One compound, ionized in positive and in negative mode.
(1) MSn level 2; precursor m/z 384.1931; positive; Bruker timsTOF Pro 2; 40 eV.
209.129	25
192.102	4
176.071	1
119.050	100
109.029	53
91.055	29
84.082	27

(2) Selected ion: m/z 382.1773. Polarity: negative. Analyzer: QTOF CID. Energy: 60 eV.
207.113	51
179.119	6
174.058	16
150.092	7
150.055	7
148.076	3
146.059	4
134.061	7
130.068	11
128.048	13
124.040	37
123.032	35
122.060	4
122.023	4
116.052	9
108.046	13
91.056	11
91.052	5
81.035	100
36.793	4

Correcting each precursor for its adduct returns 383.1858 from 384.1931 as [M+H]+; 383.1846 from 382.1773 as [M-H]-.
What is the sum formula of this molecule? C21H25N3O4
Formula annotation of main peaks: from the [M+H]+ precursor, 209.129 C11H17N2O2+; 119.050 C8H7O+; 109.029 C6H5O2+; 91.055 C7H7+; 84.082 C5H10N+
Molecular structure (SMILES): c1(C(=O)NCC(=O)N2CCC(NC(=O)c3ccoc3C)CC2)ccccc1C
